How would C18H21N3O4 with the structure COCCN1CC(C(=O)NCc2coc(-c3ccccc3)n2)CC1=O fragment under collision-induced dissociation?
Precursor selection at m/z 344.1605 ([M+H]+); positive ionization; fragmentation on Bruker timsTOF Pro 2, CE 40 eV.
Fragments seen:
(82.066 12.0) "C5H8N+";
(88.075 10.7) "C4H10NO+";
(103.055 100.0);
(105.032 11.7);
(110.061 38.2) "C6H8NO+";
(121.065 6.8);
(130.067 29.2) "C9H8N+";
(157.077 4.2) "C10H9N2+";
(158.061 46.0) "C10H8NO+";
(175.112 41.6);
(260.158 3.4);
(260.164 16.5)
